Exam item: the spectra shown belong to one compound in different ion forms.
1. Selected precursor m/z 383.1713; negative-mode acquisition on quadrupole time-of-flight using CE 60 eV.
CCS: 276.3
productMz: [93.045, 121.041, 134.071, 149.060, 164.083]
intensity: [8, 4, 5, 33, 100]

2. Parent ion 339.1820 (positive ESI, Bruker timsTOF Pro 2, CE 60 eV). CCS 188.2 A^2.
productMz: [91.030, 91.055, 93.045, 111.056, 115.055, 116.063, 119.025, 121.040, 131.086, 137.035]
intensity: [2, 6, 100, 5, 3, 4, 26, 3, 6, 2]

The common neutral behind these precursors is 338.1731 from 383.1713 as [M+HCOO]-, 338.1747 from 339.1820 as [M+H]+.
formula: C19H22N4O2
fragments: from the [M+HCOO]- precursor, 164.083 C8H10N3O-, 134.071 C7H8N3-, 121.041 C6H5N2O-, 93.045 C5H5N2-
smiles: CN(C)C(=O)c1cc(NC(=O)NCc2ccc(C3CC3)cc2)ccn1
name: 4-({[(4-cyclopropylphenyl)methyl]carbamoyl}amino)-N,N-dimethylpyridine-2-carboxamide
